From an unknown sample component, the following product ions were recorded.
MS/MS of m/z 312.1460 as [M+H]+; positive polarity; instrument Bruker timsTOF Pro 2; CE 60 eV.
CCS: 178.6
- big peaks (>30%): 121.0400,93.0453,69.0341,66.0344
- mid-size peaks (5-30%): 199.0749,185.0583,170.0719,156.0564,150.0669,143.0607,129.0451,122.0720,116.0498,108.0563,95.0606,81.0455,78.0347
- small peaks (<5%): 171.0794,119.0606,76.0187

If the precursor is [M+H]+, then M = 312.1460 - 1.0073 = 311.1387 Da.
27 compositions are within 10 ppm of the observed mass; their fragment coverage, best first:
C16H17N5O2 +1.6 ppm, 100%
C13H18FN5O3 -2.1 ppm, 88%
C14H22N3O3P -3.7 ppm, 88%
C13H21N5O2S -9.2 ppm, 88%
Going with C16H17N5O2 here - most fragments fit it, +1.6 ppm off, RDBE 11.
Annotated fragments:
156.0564 C9H6N3+, loss of C7H12N2O2
121.0400 C6H5N2O+, loss of C10H13N3O
108.0563 C5H6N3+, loss of C11H12N2O2
95.0606 C5H7N2+, loss of C11H11N3O2
93.0453 C5H5N2+, loss of C11H13N3O2
69.0341 C4H5O+, loss of C12H13N5O
66.0344 C4H4N+, loss of C12H14N4O2
Structural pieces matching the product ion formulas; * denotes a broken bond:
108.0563 *N(*)Cc1ncccn1
95.0606 *Cc1ncccn1
93.0453 *Cc1ncccn1
69.0341 *C(=O)C1CC1
Top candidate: 2-cyclopropaneamido-N-methyl-N-[(pyrimidin-2-yl)methyl]pyridine-4-carboxamide, C16H17N5O2, SMILES CN(Cc1ncccn1)C(=O)c1ccnc(NC(=O)C2CC2)c1
